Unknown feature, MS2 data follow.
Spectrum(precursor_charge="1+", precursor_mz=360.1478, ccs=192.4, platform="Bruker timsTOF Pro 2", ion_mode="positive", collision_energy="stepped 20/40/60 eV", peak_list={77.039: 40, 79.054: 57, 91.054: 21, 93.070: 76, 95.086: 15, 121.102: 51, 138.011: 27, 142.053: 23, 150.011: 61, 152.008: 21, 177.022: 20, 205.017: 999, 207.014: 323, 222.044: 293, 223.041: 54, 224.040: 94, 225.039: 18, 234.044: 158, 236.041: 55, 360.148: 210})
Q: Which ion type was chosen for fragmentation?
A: [M+H]+
Q: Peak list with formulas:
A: 234.044 C11H9ClN3O+, 222.044 C10H9ClN3O+, 205.017 C10H6ClN2O+
Q: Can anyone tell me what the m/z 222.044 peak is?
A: C10H9ClN3O+
Q: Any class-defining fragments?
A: 77.039 = phenyl
Q: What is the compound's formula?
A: C19H22ClN3O2
Q: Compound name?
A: {1-[1-(3-chlorophenyl)-1H-imidazole-4-carbonyl]-1-azaspiro[3.5]nonan-7-yl}methanol
Q: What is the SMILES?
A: C1CN(C(=O)c2cn(-c3cccc(Cl)c3)cn2)C12CCC(CO)CC2
